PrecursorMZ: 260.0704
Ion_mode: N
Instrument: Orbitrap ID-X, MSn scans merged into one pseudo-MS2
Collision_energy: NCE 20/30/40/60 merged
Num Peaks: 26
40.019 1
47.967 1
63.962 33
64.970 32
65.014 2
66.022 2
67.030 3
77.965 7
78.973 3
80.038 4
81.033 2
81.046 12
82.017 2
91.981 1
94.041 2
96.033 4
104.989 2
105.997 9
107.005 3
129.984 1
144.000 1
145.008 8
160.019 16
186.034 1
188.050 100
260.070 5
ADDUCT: [M-H]-
FORMULA: C9H15N3O4S
SMILES: CCN(CCC(=O)O)S(=O)(=O)c1cn(C)cn1
